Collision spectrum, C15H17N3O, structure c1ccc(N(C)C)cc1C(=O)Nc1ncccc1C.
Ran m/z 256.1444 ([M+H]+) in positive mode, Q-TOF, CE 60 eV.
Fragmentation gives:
(65.0387, 6);(77.0389, 100) = C6H5+;(79.0543, 26) = C6H7+;(91.0546, 42) = C7H7+;(92.0498, 16) = C6H6N+;(93.0695, 5);(103.0546, 5) = C8H7+;(104.0499, 58) = C7H6N+;(105.0575, 58) = C7H7N+;(118.0648, 12) = C8H8N+;(119.0732, 10) = C8H9N+;(120.0814, 21) = C8H10N+
Collision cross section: 160.8
